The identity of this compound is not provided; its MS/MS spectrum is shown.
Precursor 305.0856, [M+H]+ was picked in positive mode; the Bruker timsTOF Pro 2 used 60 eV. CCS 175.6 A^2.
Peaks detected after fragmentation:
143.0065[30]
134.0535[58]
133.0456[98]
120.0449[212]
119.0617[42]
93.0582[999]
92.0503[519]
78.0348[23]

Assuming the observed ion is [M+H]+, M is 305.0856 - 1.0073 = 304.0783 Da.
formula_candidates=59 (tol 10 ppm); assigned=C16H14ClFN2O; error=+1.5 ppm; rdbe=10
Can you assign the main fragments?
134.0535 C9H7F+, loss of C7H8ClN2O
133.0456 C9H6F+, loss of C7H9ClN2O
120.0449 C7H6NO+, loss of C9H9ClFN
Explained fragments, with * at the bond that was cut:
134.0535 *c1cccc(F)c1C1CC1*
133.0456 *c1cccc(F)c1C1CC1*
120.0449 *C(=O)Cc1cccnc1
Correct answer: C1C(NC(=O)Cc2cccnc2)C1c1c(F)cccc1Cl with formula C16H14ClFN2O
